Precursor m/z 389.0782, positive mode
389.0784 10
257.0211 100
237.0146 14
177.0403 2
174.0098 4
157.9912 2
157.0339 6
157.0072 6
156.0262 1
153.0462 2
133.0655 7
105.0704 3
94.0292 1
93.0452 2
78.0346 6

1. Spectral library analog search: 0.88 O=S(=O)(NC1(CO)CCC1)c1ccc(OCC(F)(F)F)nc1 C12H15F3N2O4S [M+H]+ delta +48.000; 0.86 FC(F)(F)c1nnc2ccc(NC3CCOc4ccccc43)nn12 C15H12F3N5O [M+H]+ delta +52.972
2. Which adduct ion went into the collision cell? [M+H]+
3. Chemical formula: C16H15F3N2O4S
4. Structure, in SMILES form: O=S(=O)(NC1CCOc2ccccc21)c1ccc(OCC(F)(F)F)nc1
5. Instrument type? Bruker timsTOF Pro 2
6. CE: 20/40/60 eV combined
7. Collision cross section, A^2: 177.0
